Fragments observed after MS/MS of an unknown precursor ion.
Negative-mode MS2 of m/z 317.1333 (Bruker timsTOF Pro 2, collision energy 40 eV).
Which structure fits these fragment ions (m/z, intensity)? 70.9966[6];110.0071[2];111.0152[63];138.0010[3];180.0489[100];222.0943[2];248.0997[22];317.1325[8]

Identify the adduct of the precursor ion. [M-H]-
Q: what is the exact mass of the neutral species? 318.1402
Calculated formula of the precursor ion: C17H21N2O2S-
Q: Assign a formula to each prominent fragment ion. 248.0997 C13H16N2OS-, 180.0489 C9H10NOS-, 111.0152 C5H5NS-
Which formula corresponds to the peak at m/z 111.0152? C5H5NS-
Q: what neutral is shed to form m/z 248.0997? C4H5O
Q: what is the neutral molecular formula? C17H22N2O2S
RDB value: 8
What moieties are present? amide; thiophene
Write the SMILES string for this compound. C(=O)(Nc1cc(C)c(C(=O)NC(C2CC2)C2CC2)s1)C1CC1
